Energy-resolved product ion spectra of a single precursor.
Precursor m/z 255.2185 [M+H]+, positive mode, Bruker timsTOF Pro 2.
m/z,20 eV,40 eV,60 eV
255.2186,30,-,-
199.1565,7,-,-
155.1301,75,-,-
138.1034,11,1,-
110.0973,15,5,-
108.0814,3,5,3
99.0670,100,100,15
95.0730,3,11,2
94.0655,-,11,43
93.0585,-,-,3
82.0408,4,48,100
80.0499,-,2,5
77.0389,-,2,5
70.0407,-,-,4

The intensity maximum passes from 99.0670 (C3H7N4+) at low energy to 82.0408 (C3H4N3+) at high energy.
Formula	C13H26N4O
Smiles	CCC(CC)(CO)NCc1cn(C(C)(C)C)nn1
